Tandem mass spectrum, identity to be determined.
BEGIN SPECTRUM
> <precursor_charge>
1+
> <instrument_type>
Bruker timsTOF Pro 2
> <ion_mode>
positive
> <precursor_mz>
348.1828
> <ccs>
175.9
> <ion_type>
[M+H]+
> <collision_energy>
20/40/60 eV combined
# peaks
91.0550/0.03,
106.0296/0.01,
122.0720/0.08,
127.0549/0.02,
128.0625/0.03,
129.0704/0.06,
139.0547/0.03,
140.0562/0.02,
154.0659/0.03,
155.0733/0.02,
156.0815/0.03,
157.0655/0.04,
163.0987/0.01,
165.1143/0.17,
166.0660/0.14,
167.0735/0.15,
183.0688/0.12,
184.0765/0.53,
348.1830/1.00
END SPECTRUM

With [M+H]+ as the ion type, we get M = 348.1828 - 1.0073 = 347.1755.
38 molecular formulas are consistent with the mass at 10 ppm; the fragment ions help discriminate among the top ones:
C17H22FN5O2 -0.7 ppm, 96%
C20H21N5O +2.6 ppm, 96%
C17H25N5OS -7.1 ppm, 96%
Result: C20H21N5O (+2.6 ppm, RDBE 13). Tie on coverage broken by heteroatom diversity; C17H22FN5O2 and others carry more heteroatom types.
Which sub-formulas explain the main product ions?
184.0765 C12H10NO+, loss of C8H12N4
167.0735 C12H9N+, loss of C8H13N4O
166.0660 C12H8N+, loss of C8H14N4O
165.1143 C8H13N4+, loss of C12H9NO
156.0815 C11H10N+, loss of C9H12N4O
122.0720 C6H8N3+, loss of C14H14N2O
Result: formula C20H21N5O, SMILES O=C(c1c[nH]cc1Cc1ccccc1)N1CCn2c(nnc2C2CC2)C1
